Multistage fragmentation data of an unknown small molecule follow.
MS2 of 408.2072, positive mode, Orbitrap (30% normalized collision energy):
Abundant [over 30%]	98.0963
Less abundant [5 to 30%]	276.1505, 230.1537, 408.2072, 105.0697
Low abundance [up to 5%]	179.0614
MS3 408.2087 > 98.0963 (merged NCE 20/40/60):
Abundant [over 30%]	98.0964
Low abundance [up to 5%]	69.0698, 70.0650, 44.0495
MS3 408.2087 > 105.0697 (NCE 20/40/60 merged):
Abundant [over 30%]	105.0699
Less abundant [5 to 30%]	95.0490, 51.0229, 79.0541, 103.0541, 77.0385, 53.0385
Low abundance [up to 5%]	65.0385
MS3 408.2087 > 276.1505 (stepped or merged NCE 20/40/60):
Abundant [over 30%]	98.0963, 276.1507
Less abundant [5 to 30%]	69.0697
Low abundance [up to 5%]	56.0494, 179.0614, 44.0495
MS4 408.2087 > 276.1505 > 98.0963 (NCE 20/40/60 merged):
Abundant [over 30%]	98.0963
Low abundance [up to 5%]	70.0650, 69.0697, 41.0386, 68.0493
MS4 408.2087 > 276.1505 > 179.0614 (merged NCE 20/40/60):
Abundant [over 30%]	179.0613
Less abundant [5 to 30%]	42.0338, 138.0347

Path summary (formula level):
C24H27FN3O2+ -(C18H15FN2O2)-> C6H12N+
C24H27FN3O2+ -(C16H18FN3O2)-> C8H9+
C24H27FN3O2+ -(C9H8O)-> C15H19FN3O+ -(C9H7FN2O)-> C6H12N+
C24H27FN3O2+ -(C9H8O)-> C15H19FN3O+ -(C6H11N)-> C9H8FN2O+
{"adduct": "[M+H]+", "formula": "C24H26FN3O2", "smiles": "Cc1cccc(CC(=O)N2CCC(Cn3c(C)nc4cc(F)ccc4c3=O)CC2)c1"}
